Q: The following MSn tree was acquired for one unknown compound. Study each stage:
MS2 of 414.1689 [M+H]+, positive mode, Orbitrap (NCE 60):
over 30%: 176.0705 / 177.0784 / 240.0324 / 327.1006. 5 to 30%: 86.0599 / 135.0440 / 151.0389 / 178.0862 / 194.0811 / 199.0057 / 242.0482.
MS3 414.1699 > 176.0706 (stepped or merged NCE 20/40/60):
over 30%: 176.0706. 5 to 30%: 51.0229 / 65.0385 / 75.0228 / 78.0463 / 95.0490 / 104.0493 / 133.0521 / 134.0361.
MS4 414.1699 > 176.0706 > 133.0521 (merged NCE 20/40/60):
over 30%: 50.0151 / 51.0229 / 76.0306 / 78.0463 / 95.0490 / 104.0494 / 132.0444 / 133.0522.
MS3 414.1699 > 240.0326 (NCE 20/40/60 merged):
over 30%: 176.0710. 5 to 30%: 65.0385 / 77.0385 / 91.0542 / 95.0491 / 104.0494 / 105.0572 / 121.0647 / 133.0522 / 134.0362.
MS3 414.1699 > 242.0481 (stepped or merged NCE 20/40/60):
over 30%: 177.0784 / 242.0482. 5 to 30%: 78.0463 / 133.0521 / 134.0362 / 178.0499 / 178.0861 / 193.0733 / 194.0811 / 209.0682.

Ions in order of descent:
C18H28N3O6S+ -(C8H18N2O4S)-> C10H10NO2+ -(C2H3O)-> C8H7NO+
C18H28N3O6S+ -(C8H18N2O2)-> C10H10NO4S+
C18H28N3O6S+ -(C8H16N2O2)-> C10H12NO4S+
formula: C18H27N3O6S
smiles: COc1ccc(S(=O)(=O)N2CCOCC2)cc1C(=O)NCCN1CCOCC1
